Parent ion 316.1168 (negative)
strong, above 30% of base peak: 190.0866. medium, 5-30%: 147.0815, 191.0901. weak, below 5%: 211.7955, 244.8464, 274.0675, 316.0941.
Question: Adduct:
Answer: [M-H]-
Question: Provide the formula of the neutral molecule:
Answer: C15H18F3NO3
Question: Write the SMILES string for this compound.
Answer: Cc1cc2c(cc1C)OC(C(=O)NCCC(O)C(F)(F)F)C2
Question: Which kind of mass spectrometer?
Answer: Bruker timsTOF Pro 2
Question: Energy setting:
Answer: stepped 20/40/60 eV
Question: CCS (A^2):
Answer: 183.5
